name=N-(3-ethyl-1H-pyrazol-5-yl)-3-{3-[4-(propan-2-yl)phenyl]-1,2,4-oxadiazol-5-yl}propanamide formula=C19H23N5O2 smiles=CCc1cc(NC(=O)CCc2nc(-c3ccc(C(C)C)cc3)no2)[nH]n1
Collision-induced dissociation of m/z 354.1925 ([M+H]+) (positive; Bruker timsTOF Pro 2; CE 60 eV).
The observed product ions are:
# +++ (above 30% of base peak)
148.0874; 112.0873
# ++ (5-30%)
173.0715; 156.0446; 84.0557; 124.0874; 130.0295; 166.0978; 122.0715
# + (below 5%)
110.0352; 138.0659; 161.1078; 91.0546; 128.0497; 119.0605; 130.0657
CCS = 192.7
